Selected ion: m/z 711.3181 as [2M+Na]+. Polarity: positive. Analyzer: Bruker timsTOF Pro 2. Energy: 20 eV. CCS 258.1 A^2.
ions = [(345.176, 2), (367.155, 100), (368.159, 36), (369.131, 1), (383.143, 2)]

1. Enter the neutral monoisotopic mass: 344.1649
2. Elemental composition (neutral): C18H21FN4O2
3. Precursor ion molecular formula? C36H42F2N8NaO4+
4. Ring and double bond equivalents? 10
